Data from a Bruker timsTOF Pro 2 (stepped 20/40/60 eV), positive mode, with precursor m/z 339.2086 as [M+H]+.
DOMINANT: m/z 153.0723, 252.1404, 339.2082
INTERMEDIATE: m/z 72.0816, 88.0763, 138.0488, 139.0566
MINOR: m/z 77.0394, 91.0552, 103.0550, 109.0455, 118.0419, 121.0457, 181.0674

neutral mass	338.2006
fragments	252.1404 C14H19FNO2+; 153.0723 C9H10FO+; 139.0566 C8H8FO+; 138.0488 C8H7FO+; 72.0816 C4H10N+
formula	C18H27FN2O3
rdbe	6
groups	amide; methoxy; tertiary amine; benzene ring; morpholine; aryl fluoride
smiles	COc1cccc(CCC(=O)NCC(C)(C)N2CCOCC2)c1F
